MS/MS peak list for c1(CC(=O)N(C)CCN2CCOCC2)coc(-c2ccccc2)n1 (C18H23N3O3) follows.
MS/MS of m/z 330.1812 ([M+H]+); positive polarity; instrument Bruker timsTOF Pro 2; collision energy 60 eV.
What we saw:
77.039 18 C6H5+
78.034 5 C5H4N+
86.060 6 C4H8NO+
103.055 100
105.034 28
112.076 21 C6H10NO+
114.091 9 C6H12NO+
122.060 15 C7H8NO+
130.066 16 C9H8N+
140.071 18 C7H10NO2+
186.056 15 C11H8NO2+
243.113 6 C14H15N2O2+
Collision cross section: 172.5
